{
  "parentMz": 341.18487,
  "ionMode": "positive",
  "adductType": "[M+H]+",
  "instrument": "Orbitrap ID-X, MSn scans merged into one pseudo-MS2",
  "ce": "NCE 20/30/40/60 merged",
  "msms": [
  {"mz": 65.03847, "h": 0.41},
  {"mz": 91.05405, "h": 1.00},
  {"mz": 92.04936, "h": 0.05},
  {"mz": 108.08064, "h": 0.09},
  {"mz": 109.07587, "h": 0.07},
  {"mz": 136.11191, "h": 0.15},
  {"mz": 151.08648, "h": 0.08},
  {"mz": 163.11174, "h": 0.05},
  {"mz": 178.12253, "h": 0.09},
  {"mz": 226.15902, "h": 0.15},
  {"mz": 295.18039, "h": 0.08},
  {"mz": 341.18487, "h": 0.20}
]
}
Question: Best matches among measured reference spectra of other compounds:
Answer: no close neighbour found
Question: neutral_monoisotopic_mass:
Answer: 340.1787
Question: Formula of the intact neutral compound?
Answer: C20H24N2O3
Question: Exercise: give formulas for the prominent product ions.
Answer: 295.18039 C19H23N2O+, 178.12253 C11H16NO+, 136.11191 C9H14N+, 108.08064 C7H10N+, 91.05405 C7H7+
Question: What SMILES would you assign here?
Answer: CCc1cccc(C)c1NC(=O)CC(NCc1ccccc1)C(=O)O
